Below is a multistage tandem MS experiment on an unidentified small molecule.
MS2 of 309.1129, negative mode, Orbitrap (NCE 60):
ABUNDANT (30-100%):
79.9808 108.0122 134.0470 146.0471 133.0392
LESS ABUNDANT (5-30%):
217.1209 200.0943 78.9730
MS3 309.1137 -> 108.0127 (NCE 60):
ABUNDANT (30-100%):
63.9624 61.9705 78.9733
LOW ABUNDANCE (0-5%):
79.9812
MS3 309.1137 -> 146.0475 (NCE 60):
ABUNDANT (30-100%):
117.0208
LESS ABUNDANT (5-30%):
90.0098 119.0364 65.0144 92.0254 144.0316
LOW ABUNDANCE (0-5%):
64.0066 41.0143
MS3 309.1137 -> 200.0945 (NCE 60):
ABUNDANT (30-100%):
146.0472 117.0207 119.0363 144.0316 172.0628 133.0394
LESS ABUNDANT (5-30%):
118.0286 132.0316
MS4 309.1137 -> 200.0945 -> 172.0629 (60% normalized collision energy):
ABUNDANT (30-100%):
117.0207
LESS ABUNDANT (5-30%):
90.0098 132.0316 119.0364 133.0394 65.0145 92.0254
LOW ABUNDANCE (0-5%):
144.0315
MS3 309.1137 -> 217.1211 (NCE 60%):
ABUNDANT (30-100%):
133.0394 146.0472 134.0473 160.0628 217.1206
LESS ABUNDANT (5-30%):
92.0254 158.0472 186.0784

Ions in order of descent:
C12H17N6O2S- -(C10H11N5)-> C2H6NO2S-
C12H17N6O2S- -(C6H13NO2S)-> C6H4N5-
C12H17N6O2S- -(C2H7NO2S)-> C10H10N5- -(C2H4)-> C8H6N5-
C12H17N6O2S- -(C2H4O2S)-> C10H13N6-
ADDUCT	[M-H]-
FORMULA	C12H18N6O2S
SMILES	CCS(=O)(=O)NC1CCN(c2ncnc3nc[nH]c23)CC1
